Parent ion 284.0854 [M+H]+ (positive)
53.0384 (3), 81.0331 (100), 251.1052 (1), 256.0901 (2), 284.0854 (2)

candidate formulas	C7H15ClFN7S (-0.3 ppm), C15H13N3OS (+0.7 ppm), C13H15FNO3P (+2.7 ppm), C7H17N5O3S2 (+3.0 ppm); 13 CHNOPSFCl formulas within 5 ppm
formula	C15H13N3OS
smiles	Cc1cc(SCc2ccco2)nc(-c2ccccn2)n1
instrument	Orbitrap ID-X
collision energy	NCE 30%
